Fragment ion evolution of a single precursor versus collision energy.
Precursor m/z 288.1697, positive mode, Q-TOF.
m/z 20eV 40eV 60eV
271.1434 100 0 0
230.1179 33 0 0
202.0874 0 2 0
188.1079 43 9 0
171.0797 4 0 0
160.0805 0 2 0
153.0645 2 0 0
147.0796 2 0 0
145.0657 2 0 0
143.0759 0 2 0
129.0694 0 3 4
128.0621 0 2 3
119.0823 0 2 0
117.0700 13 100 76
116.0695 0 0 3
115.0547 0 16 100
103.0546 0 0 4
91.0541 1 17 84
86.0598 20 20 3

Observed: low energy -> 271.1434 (C16H19N2O2+) base peak; high energy -> 115.0547 (C9H7+) base peak.
Adduct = [M+H]+
Fragments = 271.1434 C16H19N2O2+; 117.0700 C9H9+; 115.0547 C9H7+; 91.0541 C7H7+; 86.0598 C4H8NO+
Formula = C16H21N3O2
Smiles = c1(N(C)C(=O)CCC(N)c2ccccc2)c(C)noc1C
